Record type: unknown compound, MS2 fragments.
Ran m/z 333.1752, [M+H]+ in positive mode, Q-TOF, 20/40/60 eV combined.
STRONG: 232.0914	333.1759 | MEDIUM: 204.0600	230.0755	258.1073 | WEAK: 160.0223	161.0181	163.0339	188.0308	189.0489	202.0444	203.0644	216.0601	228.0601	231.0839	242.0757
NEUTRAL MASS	332.1671
PRECURSOR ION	C17H25N4OS+
FRAGMENTS	258.1073 C14H16N3S+; 232.0914 C12H14N3S+; 230.0755 C12H12N3S+; 204.0600 C10H10N3S+; 189.0489 C10H9N2S+
FORMULA	C17H24N4OS
RDBE	8
GROUPS	alcohol; tertiary amine; aniline nitrogen; piperazine; thiophene; pyrimidine
SMILES	CC(O)CN1CCN(c2ncnc3sc4c(c23)CCCC4)CC1
